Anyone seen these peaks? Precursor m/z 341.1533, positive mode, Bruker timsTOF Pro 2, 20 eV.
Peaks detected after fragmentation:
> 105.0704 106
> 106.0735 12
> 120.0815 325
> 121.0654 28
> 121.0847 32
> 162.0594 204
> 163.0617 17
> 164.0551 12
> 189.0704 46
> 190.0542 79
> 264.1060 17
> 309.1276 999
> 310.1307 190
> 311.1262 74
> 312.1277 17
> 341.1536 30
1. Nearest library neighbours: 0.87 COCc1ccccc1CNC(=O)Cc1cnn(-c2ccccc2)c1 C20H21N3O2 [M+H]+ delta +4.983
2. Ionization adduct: [M+H]+
3. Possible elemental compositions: C16H24N2O4S (+1.0 ppm), C13H25FN2O5S (-2.3 ppm), C12H24N2O9 (-6.3 ppm), C16H21FN2O5 (+7.6 ppm), C19H26ClFS (+9.5 ppm); 57 CHNOPSFCl formulas within 10 ppm
4. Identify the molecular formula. C16H24N2O4S
5. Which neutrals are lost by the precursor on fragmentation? CH4O (methanol) to 309.1276
6. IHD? 6
7. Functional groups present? amide, methoxy, sulfonamide, benzene ring, piperidine
8. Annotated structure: COCc1ccccc1CNC(=O)C1CCN(S(C)(=O)=O)CC1
9. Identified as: 1-methanesulfonyl-N-{[2-(methoxymethyl)phenyl]methyl}piperidine-4-carboxamide
